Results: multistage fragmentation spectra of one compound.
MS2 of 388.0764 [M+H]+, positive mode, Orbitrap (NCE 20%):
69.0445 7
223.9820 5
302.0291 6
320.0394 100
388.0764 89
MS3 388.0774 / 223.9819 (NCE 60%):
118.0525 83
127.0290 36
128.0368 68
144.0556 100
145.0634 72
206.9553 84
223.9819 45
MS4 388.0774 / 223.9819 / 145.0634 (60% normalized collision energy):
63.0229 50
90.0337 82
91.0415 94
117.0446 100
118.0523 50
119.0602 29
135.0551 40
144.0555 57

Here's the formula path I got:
C17H19BrN5O+, minus C9H12N2O gives C8H7BrN3+, minus Br gives C8H7N3+
Top-ranked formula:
C17H18BrN5O
SMILES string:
C1C(Cn2ccnc2)CC(Nc2nccc3c(Br)cncc23)C1O
